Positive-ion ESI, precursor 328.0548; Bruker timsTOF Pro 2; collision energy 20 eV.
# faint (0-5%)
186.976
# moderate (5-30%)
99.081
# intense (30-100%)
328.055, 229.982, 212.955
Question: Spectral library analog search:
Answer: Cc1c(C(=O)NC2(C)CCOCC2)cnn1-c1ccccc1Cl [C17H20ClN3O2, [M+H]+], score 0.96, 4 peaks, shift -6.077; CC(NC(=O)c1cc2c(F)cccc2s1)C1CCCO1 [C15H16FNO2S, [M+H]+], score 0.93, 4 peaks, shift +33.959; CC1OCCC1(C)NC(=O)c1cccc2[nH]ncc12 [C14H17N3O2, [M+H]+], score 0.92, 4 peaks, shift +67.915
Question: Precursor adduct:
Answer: [M+H]+
Question: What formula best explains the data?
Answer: C14H18BrNO3
Question: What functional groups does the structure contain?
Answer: amide, methoxy, benzene ring, aryl bromide
Question: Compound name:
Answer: 2-bromo-5-methoxy-N-(3-methyloxan-3-yl)benzamide
Question: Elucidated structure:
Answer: c1(C(=O)NC2(C)CCCOC2)cc(OC)ccc1Br
